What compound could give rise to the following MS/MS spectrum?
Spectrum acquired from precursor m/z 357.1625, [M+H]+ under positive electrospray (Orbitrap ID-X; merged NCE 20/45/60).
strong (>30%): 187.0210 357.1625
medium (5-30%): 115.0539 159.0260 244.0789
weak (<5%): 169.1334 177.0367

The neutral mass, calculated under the [M+H]+ assumption, is 357.1625 - 1.0073 = 356.1552 Da.
Mass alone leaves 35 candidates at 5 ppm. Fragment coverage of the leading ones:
C15H25ClN6S +0.6 ppm, 99%
C12H20N8O5 -1.2 ppm, 100%
C20H24N2O2S -1.8 ppm, 100%
C14H23F3N2O5 -1.9 ppm, 92%
C13H21FN8OS +2.6 ppm, 100%
Product-ion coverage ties C20H24N2O2S with C12H20N8O5; formula assigned as C20H24N2O2S (-1.8 ppm, RDBE 10).
Annotated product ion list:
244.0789 C14H14NOS+, loss of C6H11NO
187.0210 C11H7OS+, loss of C9H18N2O
159.0260 C10H7S+, loss of C10H18N2O2
Explained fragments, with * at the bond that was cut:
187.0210 *C(=O)c1ccc(-c2ccsc2)cc1
159.0260 *c1ccc(-c2ccsc2)cc1
Record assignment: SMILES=O=C(c1ccc(-c2ccsc2)cc1)N1CCCN(C2CCOC2)CC1; formula=C20H24N2O2S
